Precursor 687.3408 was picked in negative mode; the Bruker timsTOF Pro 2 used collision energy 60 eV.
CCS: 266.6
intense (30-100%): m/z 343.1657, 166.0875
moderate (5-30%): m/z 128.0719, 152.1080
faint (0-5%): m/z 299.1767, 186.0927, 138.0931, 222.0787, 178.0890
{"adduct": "[2M-H]-", "neutral_mass": "344.1736", "formula": "C19H24N2O4", "smiles": "Cc1cccc(N2CC(C(=O)N3CCC(C(=O)O)CC3)CC2=O)c1C"}
